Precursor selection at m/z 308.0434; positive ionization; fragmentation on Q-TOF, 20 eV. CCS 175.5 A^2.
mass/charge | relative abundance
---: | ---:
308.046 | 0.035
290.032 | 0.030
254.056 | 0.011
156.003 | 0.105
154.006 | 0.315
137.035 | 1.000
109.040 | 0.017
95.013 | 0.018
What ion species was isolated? [M+H]+. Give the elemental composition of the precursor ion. C13H11ClN3O4+. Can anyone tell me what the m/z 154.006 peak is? C7H5ClNO+. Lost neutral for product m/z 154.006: C6H6N2O3. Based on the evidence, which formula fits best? C13H10ClN3O4. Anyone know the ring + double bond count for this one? 10. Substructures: carboxylic acid, amide, benzene ring, aryl chloride. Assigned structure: Cn1nc(C(=O)Nc2cc(C(=O)O)ccc2Cl)ccc1=O.
